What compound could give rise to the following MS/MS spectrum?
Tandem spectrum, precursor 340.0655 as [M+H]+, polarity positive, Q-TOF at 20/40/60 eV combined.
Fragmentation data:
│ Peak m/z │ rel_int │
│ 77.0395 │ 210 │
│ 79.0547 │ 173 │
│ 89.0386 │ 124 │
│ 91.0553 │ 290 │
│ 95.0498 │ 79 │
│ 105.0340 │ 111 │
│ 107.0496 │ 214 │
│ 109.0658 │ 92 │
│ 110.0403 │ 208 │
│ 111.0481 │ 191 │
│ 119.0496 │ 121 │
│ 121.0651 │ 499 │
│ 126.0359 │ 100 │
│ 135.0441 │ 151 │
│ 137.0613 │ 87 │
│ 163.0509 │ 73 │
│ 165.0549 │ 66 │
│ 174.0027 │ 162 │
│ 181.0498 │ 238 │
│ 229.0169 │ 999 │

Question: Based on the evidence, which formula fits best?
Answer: C15H14FNO5S
Question: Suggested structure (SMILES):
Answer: COc1ccc(CC(=O)O)cc1S(=O)(=O)Nc1cccc(F)c1
Question: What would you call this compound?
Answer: 2-{3-[(3-fluorophenyl)sulfamoyl]-4-methoxyphenyl}acetic acid
